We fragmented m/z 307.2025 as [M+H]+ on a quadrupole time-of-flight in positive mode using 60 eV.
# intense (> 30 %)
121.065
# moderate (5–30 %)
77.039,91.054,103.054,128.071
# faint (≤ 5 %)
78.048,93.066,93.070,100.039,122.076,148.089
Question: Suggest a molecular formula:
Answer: C17H26N2O3
Question: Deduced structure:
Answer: CCCOc1ccc(CNC(=O)N(C)C2CCOC2)c(C)c1
